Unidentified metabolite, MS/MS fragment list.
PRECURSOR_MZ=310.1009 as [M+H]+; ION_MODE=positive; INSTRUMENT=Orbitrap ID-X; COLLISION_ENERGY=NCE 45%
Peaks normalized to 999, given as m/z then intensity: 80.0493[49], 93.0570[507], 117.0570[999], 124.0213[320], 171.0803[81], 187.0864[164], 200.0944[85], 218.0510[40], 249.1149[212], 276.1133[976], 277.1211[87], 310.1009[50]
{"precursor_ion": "C17H16N3OS+", "formula": "C17H15N3OS", "rdbe": "12", "smiles": "COc1cccc(-c2ccc(SCc3ccncc3)nn2)c1"}
